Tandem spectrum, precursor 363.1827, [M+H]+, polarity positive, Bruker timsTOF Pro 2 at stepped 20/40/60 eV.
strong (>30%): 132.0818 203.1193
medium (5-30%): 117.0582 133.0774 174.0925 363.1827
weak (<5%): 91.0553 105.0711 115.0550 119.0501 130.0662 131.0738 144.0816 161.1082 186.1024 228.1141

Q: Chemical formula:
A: C21H22N4O2
Q: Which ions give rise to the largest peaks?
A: 203.1193 C12H15N2O+; 174.0925 C11H12NO+; 132.0818 C9H10N+
Q: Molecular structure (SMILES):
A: N(C(C)=O)c1cccc2c1CCN(Cc1noc(-c3ccccc3C)n1)C2
